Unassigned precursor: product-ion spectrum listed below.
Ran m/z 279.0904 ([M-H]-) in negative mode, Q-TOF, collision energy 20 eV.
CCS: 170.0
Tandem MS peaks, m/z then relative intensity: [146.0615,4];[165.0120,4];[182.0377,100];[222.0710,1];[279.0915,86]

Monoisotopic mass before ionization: 280.0979. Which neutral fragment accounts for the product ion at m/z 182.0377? C5H7NO. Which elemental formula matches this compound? C14H17ClN2O2. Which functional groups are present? amide, lactam, benzene ring, aryl chloride. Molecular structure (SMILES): CN1CC(NC(=O)CCc2cccc(Cl)c2)CC1=O. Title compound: 3-(3-chlorophenyl)-N-(1-methyl-5-oxopyrrolidin-3-yl)propanamide.
